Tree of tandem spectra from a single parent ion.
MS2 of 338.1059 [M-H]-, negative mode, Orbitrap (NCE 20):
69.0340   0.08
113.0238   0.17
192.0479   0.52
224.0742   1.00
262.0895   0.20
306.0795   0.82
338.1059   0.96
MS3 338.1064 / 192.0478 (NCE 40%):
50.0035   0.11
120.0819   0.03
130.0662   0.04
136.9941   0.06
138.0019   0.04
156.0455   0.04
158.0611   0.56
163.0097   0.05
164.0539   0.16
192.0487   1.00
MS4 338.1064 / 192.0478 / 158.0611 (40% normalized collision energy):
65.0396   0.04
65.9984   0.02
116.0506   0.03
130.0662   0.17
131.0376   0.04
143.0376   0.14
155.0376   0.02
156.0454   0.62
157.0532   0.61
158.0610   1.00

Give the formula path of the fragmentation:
C16H20NO5S-, minus C6H10O4 gives C10H10NOS-, minus H2S gives C10H8NO-
Question: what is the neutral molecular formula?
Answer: C16H21NO5S
Question: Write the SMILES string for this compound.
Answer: COC(=O)c1c(NC(=O)CCCC(=O)O)sc2c1CCCCC2
